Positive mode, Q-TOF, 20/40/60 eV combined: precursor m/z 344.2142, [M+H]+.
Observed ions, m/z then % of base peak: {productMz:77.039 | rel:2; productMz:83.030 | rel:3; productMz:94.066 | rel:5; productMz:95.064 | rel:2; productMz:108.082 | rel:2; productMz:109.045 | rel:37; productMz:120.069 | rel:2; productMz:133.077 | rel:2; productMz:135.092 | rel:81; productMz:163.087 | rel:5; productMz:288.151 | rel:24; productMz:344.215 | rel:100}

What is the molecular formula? C20H26FN3O
Compound: N-tert-butyl-N-[(3-fluorophenyl)methyl]-1-methyl-4,5,6,7-tetrahydro-1H-indazole-6-carboxamide
SMILES: Cn1ncc2c1CC(C(=O)N(Cc1cccc(F)c1)C(C)(C)C)CC2
